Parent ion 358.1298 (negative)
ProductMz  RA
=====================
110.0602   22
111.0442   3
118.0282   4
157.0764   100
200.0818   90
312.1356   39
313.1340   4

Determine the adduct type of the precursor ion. [M-H]-. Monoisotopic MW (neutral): 359.1369. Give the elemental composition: C19H21NO6. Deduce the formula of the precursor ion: C19H20NO6-. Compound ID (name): 5-{[3-(3,4-dihydro-2H-1,5-benzodioxepin-7-yl)propanamido]methyl}-2-methylfuran-3-carboxylic acid. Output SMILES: Cc1oc(CNC(=O)CCc2ccc3c(c2)OCCCO3)cc1C(=O)O. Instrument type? Bruker timsTOF Pro 2. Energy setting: 40 eV. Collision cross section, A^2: 186.8.
